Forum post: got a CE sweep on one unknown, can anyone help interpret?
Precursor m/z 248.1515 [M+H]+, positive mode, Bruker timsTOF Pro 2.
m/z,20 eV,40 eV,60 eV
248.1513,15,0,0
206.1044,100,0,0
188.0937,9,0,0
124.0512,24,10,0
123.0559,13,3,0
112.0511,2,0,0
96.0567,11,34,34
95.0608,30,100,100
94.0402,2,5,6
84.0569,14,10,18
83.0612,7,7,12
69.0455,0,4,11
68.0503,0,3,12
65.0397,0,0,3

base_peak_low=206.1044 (C9H12N5O+); base_peak_high=95.0608 (C5H7N2+)
For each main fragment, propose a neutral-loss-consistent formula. 206.1044 C9H12N5O+; 124.0512 C5H6N3O+; 123.0559 C6H7N2O+; 96.0567 C4H6N3+; 95.0608 C5H7N2+; 84.0569 C3H6N3+; 83.0612 C4H7N2+; 69.0455 C3H5N2+
Candidate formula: C12H17N5O
Candidate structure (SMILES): Cc1cnn(CC(=O)Nc2ccnn2C(C)C)c1
